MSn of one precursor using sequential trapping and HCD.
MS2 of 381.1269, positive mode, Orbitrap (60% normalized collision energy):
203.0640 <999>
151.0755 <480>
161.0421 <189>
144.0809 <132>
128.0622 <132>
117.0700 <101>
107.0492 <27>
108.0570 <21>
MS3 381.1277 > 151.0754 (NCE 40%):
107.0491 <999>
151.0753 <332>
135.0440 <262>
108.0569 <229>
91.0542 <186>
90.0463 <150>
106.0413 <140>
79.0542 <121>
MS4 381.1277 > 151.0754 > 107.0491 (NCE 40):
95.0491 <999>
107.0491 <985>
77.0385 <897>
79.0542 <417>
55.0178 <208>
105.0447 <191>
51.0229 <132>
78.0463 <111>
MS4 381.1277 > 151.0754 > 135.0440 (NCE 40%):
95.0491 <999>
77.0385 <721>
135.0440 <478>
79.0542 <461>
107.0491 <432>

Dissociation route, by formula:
C21H21N2O3S+ -(C12H10N2OS)-> C9H11O2+ -(C2H4O)-> C7H7O+
C21H21N2O3S+ -(C12H10N2OS)-> C9H11O2+ -(CH4)-> C8H7O2+
adduct	[M+H]+
formula	C21H20N2O3S
class	Organoheterocyclic compounds > Naphthothiazoles
smiles	COc1ccc(CC(=O)Nc2nc3c(s2)CCc2ccccc2-3)cc1OC
